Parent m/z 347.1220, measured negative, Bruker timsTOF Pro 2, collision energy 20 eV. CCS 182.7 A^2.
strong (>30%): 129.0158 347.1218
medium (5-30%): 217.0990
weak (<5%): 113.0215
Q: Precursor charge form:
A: [M-H]-
Q: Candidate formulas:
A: C20H22ClFO2 (+0.1 ppm), C18H18F2N2O3 (+2.1 ppm), C14H17FN8S (+3.4 ppm), C17H26Cl2O3 (+9.7 ppm); 84 CHNOPSFCl formulas within 10 ppm
Q: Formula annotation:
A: C18H18F2N2O3
Q: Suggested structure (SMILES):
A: O=C(O)c1cccnc1CN1CCC(Oc2ccc(F)cc2F)CC1
